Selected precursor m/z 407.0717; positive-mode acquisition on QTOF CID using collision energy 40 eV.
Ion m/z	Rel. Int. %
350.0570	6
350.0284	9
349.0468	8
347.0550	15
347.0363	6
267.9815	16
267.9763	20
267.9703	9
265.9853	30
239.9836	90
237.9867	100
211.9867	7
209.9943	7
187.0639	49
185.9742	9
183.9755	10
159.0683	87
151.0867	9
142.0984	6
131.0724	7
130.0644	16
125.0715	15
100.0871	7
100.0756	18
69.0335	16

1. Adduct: [M+H]+
2. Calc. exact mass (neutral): 406.0641
3. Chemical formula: C17H19BrN4O3
4. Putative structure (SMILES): CC(=O)NC(C)(C)c1noc(C2CCN(c3ccccc3Br)C2=O)n1
